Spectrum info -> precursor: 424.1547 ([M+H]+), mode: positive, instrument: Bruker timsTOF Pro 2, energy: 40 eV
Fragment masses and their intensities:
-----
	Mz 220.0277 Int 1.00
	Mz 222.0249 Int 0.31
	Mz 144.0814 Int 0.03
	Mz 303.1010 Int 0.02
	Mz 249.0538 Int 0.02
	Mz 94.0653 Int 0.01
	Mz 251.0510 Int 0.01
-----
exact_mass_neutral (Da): 423.1462
Write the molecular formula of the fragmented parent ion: C22H23ClN5O2+
For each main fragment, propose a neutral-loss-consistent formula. 220.0277 C10H7ClN3O+
The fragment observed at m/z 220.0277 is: C10H7ClN3O+
The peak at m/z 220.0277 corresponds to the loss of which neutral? C12H16N2O
Give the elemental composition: C22H22ClN5O2
Sum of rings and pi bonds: 14
Can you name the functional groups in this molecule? amide; benzene ring; piperidine; aryl chloride
Top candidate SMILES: Cc1nn(-c2cccc(Cl)c2)nc1C(=O)N1CCC(C(=O)Nc2ccccc2)CC1
